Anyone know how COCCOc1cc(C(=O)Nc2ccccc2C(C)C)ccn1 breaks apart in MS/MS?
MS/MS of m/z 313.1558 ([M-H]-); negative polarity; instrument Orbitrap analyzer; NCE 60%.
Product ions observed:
strong [>30%]: 93.0213, 94.0291
medium [5-30%]: 96.0084, 109.0162, 92.0499, 41.9980, 68.0137, 107.0371, 84.0085
